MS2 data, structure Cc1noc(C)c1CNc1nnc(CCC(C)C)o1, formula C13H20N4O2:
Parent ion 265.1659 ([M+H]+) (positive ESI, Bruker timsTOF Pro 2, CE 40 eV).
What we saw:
[110.061, 100] [C6H8NO+], [156.114, 42] [C7H14N3O+], [68.051, 24] [C4H6N+], [81.071, 17]
[139.087, 15] [C7H11N2O+], [96.081, 6], [79.055, 4], [94.065, 3] [C6H8N+]
CCS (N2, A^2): 167.4
